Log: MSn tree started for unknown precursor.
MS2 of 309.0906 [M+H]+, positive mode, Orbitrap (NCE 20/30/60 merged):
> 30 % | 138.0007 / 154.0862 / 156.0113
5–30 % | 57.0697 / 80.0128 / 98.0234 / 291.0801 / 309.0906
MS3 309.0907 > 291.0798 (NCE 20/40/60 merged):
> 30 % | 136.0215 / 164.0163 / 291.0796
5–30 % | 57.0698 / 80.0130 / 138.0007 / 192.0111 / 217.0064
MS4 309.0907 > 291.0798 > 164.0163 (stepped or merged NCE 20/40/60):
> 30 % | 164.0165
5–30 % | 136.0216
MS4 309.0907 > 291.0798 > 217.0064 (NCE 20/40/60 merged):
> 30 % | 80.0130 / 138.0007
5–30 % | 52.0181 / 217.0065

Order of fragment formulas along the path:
C14H17N2O4S+ -(H2O)-> C14H15N2O3S+ -(C6H9NO2)-> C8H6NOS+
C14H17N2O4S+ -(H2O)-> C14H15N2O3S+ -(C4H10O)-> C10H5N2O2S+
{"formula": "C14H16N2O4S", "smiles": "CCCCN1C(=O)CC(Sc2ncccc2C(=O)O)C1=O", "name": "2-[(1-butyl-2,5-dioxo-3-pyrrolidinyl)sulfanyl]nicotinic acid"}
